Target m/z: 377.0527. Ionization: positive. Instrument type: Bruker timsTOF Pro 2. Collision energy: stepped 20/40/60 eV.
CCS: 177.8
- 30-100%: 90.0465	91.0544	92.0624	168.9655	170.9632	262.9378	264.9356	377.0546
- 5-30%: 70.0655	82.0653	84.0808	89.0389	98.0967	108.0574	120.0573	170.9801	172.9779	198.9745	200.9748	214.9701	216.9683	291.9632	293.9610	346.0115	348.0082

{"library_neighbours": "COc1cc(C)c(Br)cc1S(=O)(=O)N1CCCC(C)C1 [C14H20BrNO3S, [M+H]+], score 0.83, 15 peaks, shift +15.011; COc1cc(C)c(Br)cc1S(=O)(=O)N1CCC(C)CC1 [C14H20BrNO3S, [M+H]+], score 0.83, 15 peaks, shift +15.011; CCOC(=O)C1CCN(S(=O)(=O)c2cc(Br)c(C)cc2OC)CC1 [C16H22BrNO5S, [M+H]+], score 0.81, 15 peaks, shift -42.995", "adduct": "[M+H]+", "formula": "C14H21BrN2O3S", "groups": "methoxy; secondary amine; sulfonamide; benzene ring; pyrrolidine; aryl bromide", "name": "{[1-(5-bromo-2-methoxy-4-methylbenzenesulfonyl)pyrrolidin-2-yl]methyl}(methyl)amine", "smiles": "CNCC1CCCN1S(=O)(=O)c1cc(Br)c(C)cc1OC"}
